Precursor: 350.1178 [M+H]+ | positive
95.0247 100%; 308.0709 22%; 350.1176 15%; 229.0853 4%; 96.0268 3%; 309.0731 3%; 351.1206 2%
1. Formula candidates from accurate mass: C8H19Cl2F2N9 (-0.9 ppm), C16H19N3O4S (+2.6 ppm), C14H22ClFN3O2P (-4.9 ppm), C17H20NO5P (+7.5 ppm), C14H18F3N3O2S (+9.6 ppm); 88 CHNOPSFCl formulas within 10 ppm
2. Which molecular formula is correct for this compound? C16H19N3O4S
3. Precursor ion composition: C16H20N3O4S+
4. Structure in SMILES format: CC(C)n1nccc1C(=O)N1CCOc2ccc(S(C)(=O)=O)cc21
5. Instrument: Bruker timsTOF Pro 2
6. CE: stepped 20/40/60 eV
7. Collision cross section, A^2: 173.6
